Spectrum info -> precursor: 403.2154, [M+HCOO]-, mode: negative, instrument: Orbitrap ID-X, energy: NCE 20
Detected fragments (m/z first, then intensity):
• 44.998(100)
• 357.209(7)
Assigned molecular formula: C20H27FN4O
Output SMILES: O=C(NC12CCCC1N(c1cc(F)ncn1)CCC2)C1CC2CCCC21
